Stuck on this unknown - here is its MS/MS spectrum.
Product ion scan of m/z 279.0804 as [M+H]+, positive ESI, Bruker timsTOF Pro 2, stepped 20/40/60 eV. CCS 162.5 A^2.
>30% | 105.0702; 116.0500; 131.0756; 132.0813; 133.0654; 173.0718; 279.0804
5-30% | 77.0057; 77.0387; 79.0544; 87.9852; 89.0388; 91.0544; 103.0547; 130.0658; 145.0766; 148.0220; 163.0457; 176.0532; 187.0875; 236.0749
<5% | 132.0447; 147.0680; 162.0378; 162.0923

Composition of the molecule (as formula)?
C13H14N2O3S
Report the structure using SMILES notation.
COC(=O)CSc1nnc(-c2ccc(C)c(C)c2)o1
Name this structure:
methyl 2-{[5-(3,4-dimethylphenyl)-1,3,4-oxadiazol-2-yl]sulfanyl}acetate
